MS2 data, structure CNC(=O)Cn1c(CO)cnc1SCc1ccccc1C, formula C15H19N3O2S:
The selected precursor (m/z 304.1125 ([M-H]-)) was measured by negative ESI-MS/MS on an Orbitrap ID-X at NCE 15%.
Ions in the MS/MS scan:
**intense [over 30%]** 137.0419 [C8H9S-], 170.0379 [C6H8N3OS-], 200.0483 [C7H10N3O2S-]
**moderate [5 to 30%]** 166.0608 [C7H8N3O2-], 182.0378 [C7H8N3OS-], 198.0327 [C7H8N3O2S-], 304.1104 [C15H18N3O2S-]
**faint [up to 5%]** 136.0505 [C6H6N3O-]
